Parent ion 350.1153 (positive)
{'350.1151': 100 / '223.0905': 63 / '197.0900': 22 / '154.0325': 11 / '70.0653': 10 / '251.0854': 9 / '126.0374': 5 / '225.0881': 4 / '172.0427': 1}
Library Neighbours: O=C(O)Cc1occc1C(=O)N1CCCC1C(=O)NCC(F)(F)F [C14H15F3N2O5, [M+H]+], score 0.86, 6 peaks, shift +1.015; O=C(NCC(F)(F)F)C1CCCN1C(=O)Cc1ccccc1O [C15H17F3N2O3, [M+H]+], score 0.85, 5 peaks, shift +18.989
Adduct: [M+H]+
Neutral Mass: 349.1072
Formula: C14H18F3N3O2S
Diagnostic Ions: 70.0653 = pyrrolinium (proline/pyrrolidine immonium)
Smiles: CCc1nc(CC(=O)N2CCCC2C(=O)NCC(F)(F)F)cs1
Instrument: Bruker timsTOF Pro 2
Collision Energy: 20 eV
Ccs: 172.7
